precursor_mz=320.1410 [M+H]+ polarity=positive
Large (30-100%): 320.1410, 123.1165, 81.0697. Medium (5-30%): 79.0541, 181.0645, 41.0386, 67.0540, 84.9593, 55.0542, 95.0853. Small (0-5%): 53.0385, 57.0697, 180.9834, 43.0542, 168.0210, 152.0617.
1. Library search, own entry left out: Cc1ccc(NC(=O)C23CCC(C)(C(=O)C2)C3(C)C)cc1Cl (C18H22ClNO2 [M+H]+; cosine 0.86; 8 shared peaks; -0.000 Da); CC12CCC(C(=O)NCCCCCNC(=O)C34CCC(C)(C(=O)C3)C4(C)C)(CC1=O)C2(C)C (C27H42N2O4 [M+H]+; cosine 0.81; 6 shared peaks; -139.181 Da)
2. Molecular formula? C18H22ClNO2
3. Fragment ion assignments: 123.1165 C9H15+; 95.0853 C7H11+; 81.0697 C6H9+; 79.0541 C6H7+; 67.0540 C5H7+; 55.0542 C4H7+; 53.0385 C4H5+; 41.0386 C3H5+
4. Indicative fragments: 57.0697 = butyl cation
5. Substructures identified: amide; ketone; benzene ring; aryl chloride
6. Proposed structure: Cc1c(Cl)cccc1NC(=O)C12CCC(C)(C(=O)C1)C2(C)C
7. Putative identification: N-(3-chloro-2-methylphenyl)-4,7,7-trimethyl-3-oxobicyclo[2.2.1]heptane-1-carboxamide
8. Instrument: Orbitrap ID-X, MSn scans merged into one pseudo-MS2
9. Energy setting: merged NCE 20/40/45/60
